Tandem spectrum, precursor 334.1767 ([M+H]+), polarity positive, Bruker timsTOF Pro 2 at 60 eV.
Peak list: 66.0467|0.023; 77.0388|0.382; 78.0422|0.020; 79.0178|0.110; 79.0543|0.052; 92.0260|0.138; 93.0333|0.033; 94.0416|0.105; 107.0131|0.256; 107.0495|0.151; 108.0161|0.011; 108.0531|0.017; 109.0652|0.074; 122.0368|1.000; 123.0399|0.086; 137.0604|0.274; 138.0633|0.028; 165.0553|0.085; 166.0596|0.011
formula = C17H23N3O4
smiles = COc1cc(OC)cc(C(=O)N2CCCC(N3CCNC3=O)C2)c1
